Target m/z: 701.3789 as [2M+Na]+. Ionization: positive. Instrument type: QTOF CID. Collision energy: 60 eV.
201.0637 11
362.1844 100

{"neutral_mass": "339.1947", "formula": "C20H25N3O2", "rdbe": "10", "groups": "amide, benzene ring", "smiles": "CCc1n[nH]c(=O)c(C(=O)N(C)C2CCc3ccccc3C2)c1CC"}
